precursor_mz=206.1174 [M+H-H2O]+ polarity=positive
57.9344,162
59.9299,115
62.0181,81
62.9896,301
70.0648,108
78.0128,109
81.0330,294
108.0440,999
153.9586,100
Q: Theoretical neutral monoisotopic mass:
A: 223.1208
Q: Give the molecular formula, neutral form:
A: C12H17NO3
Q: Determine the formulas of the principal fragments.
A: 108.0440 C6H6NO+; 70.0648 C4H8N+
Q: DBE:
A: 5
Q: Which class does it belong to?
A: Benzene and substituted derivatives / Anilides
Q: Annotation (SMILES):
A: c1(OCC)ccc(NC(=O)CC(C)O)cc1
Q: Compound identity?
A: Bucetin
Q: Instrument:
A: Orbitrap ID-X
Q: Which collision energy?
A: NCE 60%
